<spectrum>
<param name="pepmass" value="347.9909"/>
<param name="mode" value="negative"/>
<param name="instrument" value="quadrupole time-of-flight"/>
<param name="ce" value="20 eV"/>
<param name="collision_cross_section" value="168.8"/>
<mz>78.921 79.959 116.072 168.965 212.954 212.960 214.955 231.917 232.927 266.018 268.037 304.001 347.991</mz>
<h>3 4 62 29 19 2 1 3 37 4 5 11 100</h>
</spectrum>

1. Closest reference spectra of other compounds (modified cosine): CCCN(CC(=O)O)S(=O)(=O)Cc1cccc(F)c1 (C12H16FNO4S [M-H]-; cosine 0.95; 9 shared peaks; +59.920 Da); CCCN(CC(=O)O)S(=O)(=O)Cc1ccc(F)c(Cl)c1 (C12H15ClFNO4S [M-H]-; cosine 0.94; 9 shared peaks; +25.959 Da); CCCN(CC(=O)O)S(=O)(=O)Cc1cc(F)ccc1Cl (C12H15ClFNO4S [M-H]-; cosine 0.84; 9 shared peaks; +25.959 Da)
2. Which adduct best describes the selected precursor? [M-H]-
3. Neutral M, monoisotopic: 348.9983
4. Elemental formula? C12H16BrNO4S
5. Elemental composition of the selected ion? C12H15BrNO4S-
6. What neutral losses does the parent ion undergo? CO2 (carbon dioxide) to 304.001
7. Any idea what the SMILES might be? CCCN(CC(=O)O)S(=O)(=O)Cc1ccc(Br)cc1
